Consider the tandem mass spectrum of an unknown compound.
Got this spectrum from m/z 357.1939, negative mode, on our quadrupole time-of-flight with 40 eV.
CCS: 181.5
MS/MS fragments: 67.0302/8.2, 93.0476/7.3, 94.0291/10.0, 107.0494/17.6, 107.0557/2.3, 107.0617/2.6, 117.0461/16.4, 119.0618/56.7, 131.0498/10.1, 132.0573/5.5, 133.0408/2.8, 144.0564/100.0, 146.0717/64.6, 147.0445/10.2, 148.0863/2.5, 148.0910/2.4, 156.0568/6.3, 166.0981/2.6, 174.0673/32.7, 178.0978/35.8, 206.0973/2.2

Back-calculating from [M-H]-, 357.1939 + 1.0073 yields a neutral mass of 358.2012 Da.
Formula: C19H26N4O3, +1.9 ppm, RDBE 9 (one of 44 candidates at 10 ppm).
Diagnostic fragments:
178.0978 C9H12N3O-, loss of C10H13NO2
174.0673 C9H8N3O-, loss of C10H17NO2
146.0717 C8H8N3-, loss of C11H17NO3
144.0564 C8H6N3-, loss of C11H19NO3
119.0618 C7H7N2-, loss of C12H18N2O3
117.0461 C7H5N2-, loss of C12H20N2O3
107.0494 C7H7O-, loss of C12H18N4O2
Product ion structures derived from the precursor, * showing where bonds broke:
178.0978 *CN1CC(OC)CC1c1ncc[nH]1
174.0673 *C(=O)CN1CC(*)CC1c1ncc[nH]1
146.0717 *CN1CC(*)CC1c1ncc[nH]1
107.0494 *c1cccc(OC)c1
Result: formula C19H26N4O3, SMILES c1c(CN(C)C(=O)CN2CC(OC)CC2c2ncc[nH]2)cccc1OC
